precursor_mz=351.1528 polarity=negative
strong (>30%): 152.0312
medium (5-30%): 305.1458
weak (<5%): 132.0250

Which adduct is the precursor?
[M+HCOO]-
Monoisotopic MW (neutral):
306.1544
Based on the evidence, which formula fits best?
C17H20F2N2O
Q: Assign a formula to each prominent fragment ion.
305.1458 C17H19F2N2O-, 152.0312 C8H4F2N-, 132.0250 C8H3FN-
Losses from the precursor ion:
CH2O2 (formic acid from the adduct) to 305.1458
Which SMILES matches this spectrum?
CC1(C)CCC(NC(=O)c2cc3c(F)cc(F)cc3[nH]2)CC1
MS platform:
Orbitrap ID-X
CE:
60% (normalized)
